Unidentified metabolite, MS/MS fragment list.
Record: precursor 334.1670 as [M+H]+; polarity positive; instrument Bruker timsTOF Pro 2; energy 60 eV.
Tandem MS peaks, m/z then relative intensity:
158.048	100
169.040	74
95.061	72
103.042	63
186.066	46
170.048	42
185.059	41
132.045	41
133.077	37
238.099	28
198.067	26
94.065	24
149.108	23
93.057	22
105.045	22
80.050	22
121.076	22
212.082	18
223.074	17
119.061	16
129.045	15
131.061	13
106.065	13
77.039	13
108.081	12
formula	C19H19N5O
smiles	Cn1nccc1C1CCCCN1c1ncnc2c1oc1ccccc12
